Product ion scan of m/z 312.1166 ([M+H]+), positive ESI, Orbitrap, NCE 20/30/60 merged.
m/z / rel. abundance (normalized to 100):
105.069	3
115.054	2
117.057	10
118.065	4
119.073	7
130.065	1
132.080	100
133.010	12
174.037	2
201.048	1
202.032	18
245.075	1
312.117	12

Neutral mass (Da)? 311.1092
Assign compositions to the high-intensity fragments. 132.080 C9H10N+, 119.073 C8H9N+, 118.065 C8H8N+, 117.057 C8H7N+
Fragment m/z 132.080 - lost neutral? C8H8N2OS
What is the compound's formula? C17H17N3OS
Notes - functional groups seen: amide; aniline nitrogen; nitrile; benzene ring; thiophene
Name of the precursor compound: N-(3-cyano-4,5-dimethyl-2-thienyl)-2-(2,3-dihydro-1H-indol-1-yl)acetamide
In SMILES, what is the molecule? Cc1sc(NC(=O)CN2CCc3ccccc32)c(C#N)c1C
